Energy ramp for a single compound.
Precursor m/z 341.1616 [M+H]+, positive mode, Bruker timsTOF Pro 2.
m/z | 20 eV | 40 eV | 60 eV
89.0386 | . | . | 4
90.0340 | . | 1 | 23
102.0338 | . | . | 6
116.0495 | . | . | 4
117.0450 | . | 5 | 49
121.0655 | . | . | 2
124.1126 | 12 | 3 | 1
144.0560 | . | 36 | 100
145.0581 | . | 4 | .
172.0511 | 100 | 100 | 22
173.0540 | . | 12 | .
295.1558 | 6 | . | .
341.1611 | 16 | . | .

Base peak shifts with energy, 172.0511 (C9H6N3O+) first, then 144.0560 (C8H6N3+) at the top of the ramp.
Question: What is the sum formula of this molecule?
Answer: C18H20N4O3
Question: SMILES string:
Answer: O=C(O)C1CC2CCCCC2N1C(=O)c1ccc(-c2ncn[nH]2)cc1
